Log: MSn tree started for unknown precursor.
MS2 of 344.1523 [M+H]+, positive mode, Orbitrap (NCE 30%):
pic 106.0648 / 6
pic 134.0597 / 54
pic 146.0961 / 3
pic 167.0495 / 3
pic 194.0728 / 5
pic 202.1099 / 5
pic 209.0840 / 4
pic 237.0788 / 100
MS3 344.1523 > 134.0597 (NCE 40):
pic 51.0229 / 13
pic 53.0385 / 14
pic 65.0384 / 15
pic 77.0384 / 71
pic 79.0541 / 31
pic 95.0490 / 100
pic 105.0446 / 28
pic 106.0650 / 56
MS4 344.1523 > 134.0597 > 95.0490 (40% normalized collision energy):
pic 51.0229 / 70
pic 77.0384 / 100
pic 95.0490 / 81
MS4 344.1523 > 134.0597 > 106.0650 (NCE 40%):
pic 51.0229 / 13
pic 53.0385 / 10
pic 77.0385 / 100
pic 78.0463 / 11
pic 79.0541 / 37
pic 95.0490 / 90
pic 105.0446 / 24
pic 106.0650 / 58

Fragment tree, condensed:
C19H23ClN3O+ -(C11H15ClN2)-> C8H8NO+ -(C2HN)-> C6H7O+
C19H23ClN3O+ -(C11H15ClN2)-> C8H8NO+ -(CO)-> C7H8N+
Formula	C19H22ClN3O
Smiles	Cc1ccc(N2CCN(C(=O)N(C)c3ccccc3)CC2)cc1Cl
